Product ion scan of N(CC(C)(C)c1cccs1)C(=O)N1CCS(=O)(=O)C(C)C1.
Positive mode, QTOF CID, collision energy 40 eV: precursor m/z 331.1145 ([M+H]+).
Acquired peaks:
Abundant, 30-100%: 150.0590 [C5H12NO2S+] | Less abundant, 5-30%: 70.0659 [C4H8N+], 84.0811 [C5H10N+], 85.0890 [C5H11N+], 97.0110, 139.0583 [C8H11S+], 176.0380 [C6H10NO3S+], 182.0636 [C9H12NOS+] | Low abundance, 0-5%: 110.9899, 111.0263 [C6H7S+], 152.0552
